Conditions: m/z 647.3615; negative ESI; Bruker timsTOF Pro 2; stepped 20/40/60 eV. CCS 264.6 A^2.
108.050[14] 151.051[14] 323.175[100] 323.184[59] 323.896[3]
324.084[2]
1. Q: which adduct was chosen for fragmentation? [2M-H]-
2. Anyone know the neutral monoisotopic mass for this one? 324.1838
3. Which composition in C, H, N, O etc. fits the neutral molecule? C20H24N2O2
4. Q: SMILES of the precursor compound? Cc1cc(=O)c(C(=O)NC2c3ccccc3CCC2C(C)C)c[nH]1
